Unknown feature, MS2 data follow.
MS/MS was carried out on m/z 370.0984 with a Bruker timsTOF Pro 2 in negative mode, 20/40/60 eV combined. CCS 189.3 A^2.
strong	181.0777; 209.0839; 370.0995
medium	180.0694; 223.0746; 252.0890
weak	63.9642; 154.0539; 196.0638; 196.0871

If [M-H]- is correct, the neutral compound is 370.0984 + 1.0073 = 371.1057 Da.
There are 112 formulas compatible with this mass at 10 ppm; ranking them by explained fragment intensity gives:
C10H23ClN7O2PS -0.9 ppm, 100%
C17H17N5O3S +1.3 ppm, 100%
C15H22N3O4PS -3.2 ppm, 100%
Both C17H17N5O3S and C15H22N3O4PS annotate the same product ions, yet the formula is C17H17N5O3S (+1.3 ppm, RDBE 12).
The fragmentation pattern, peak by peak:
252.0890 C13H10N5O-, loss of C4H6O2S
209.0839 C12H9N4-, loss of C5H7NO3S
Assign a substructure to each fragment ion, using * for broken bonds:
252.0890 *NC(=O)c1nnn(-c2cccc3ncccc23)c1C
209.0839 *c1nnn(-c2cccc3ncccc23)c1C
Which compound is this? N-(1,1-dioxo-1lambda6-thiolan-3-yl)-5-methyl-1-(quinolin-5-yl)-1H-1,2,3-triazole-4-carboxamide, C17H17N5O3S, SMILES Cc1c(C(=O)NC2CCS(=O)(=O)C2)nnn1-c1cccc2ncccc12.
